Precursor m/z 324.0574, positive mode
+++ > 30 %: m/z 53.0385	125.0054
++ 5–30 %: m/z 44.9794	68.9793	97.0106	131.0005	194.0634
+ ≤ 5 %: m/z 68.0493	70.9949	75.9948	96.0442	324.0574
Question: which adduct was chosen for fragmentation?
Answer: [M+H]+
Question: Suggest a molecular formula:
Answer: C14H14ClN3O2S
Question: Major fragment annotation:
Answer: 194.0634 C10H12NOS+; 131.0005 C4H4ClN2O+; 125.0054 C6H5OS+; 97.0106 C5H5S+; 96.0442 C5H6NO+; 53.0385 C4H5+
Question: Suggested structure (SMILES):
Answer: Cc1csc(C(=O)N2CCC(Oc3ncc(Cl)cn3)C2)c1
Question: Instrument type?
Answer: Orbitrap ID-X, MSn scans merged into one pseudo-MS2
Question: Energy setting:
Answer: stepped or merged NCE 20/30/40/60
